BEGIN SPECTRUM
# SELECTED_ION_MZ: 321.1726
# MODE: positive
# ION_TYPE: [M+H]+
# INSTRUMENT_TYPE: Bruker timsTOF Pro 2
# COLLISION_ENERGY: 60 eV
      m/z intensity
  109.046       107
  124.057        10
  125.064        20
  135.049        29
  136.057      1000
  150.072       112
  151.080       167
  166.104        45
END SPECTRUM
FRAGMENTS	166.104 C10H13FN+; 151.080 C9H10FN+; 150.072 C9H9FN+; 136.057 C8H7FN+; 109.046 C7H6F+
FORMULA	C16H21FN4O2
GROUPS	aniline nitrogen; urea; benzene ring; aryl fluoride
SMILES	Cc1cc(CNC(=O)NC(C)c2cc(F)ccc2N(C)C)on1
